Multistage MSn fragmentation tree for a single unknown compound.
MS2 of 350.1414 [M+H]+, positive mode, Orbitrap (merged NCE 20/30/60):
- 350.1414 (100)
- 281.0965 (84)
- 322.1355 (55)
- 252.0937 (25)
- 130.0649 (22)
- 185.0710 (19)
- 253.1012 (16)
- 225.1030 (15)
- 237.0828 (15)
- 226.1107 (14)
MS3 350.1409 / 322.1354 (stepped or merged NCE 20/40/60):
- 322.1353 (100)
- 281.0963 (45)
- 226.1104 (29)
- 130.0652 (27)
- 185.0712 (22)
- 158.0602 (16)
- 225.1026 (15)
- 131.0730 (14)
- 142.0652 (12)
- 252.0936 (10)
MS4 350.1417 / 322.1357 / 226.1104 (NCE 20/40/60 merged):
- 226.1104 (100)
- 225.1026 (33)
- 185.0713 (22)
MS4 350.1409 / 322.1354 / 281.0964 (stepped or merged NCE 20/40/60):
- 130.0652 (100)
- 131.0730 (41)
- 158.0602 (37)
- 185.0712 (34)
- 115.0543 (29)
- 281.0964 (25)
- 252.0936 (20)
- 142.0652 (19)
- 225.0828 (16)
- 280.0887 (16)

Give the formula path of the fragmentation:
C19H17FN5O+, minus N2 gives C19H17FN3O+
Question: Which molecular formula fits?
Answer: C19H16FN5O
Question: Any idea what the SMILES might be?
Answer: Cc1c(-c2ccc3c(c2)CN(C2CC2)C3=O)nnn1-c1cccnc1F
Question: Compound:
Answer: CFMTI
